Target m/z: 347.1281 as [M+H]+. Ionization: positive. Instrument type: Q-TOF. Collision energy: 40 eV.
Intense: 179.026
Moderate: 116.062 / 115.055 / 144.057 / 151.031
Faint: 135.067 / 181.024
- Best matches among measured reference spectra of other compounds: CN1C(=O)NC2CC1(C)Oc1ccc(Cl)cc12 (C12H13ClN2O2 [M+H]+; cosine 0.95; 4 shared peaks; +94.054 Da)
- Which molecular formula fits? C17H19ClN4O2
- What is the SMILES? COC1CC(c2ncn[nH]2)N(CC2=Cc3cc(Cl)ccc3OC2)C1
- What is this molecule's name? 5-[(2S,4R)-1-[(6-chloro-2H-chromen-3-yl)methyl]-4-methoxypyrrolidin-2-yl]-1H-1,2,4-triazole
